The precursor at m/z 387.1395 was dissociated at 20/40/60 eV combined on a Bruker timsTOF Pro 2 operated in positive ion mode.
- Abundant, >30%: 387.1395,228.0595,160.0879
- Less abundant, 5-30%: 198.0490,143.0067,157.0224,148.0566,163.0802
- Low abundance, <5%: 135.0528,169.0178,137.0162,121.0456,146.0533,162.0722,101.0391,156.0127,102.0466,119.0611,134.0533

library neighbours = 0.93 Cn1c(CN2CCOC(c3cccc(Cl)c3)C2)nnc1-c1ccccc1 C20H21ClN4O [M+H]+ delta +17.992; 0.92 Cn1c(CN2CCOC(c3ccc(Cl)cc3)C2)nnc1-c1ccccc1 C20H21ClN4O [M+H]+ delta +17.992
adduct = [M+H]+
neutral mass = 386.1310
candidate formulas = C20H20ClFN4O (+3.3 ppm), C12H18N8O7 (+6.2 ppm), C18H24FO6P (+7.2 ppm), C13H25F2N4O3PS (-8.0 ppm), C21H15FN6O (+8.0 ppm); 134 CHNOPSFCl formulas within 10 ppm
formula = C20H20ClFN4O
fragments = 228.0595 C11H12ClFNO+, 198.0490 C10H10ClFN+, 143.0067 C7H5ClF+
smiles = Cn1c(CN2CCOC(c3ccc(F)c(Cl)c3)C2)nnc1-c1ccccc1
